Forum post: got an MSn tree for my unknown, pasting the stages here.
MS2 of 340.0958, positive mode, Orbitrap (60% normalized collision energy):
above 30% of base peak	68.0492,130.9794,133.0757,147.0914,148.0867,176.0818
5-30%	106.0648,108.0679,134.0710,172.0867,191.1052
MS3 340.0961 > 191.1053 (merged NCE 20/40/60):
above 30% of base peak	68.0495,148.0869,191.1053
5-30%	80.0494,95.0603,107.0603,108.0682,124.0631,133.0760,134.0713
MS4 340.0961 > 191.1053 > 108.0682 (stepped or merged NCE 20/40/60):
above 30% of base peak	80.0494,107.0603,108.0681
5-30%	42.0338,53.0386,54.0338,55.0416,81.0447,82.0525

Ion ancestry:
C14H18N3O5S+ -(C4H5O4S)-> C10H13N3O+ -(C4H5NO)-> C6H8N2+
Question: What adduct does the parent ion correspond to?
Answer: [M+H]+
Question: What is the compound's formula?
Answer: C14H17N3O5S
Question: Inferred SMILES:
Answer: n1(C)cc(C(=O)O)c(C2CCCN(S(=O)(=O)c3ccoc3)C2)n1
